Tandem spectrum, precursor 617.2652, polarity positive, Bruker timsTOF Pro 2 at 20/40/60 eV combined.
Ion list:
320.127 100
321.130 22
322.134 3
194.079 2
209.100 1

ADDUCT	[2M+Na]+
FORMULA	C15H20FNO4
FRAGMENTS	320.127 C15H20FNNaO4+
SMILES	c1(F)ccccc1OC(CC)C(=O)N1CCC(O)(CO)C1
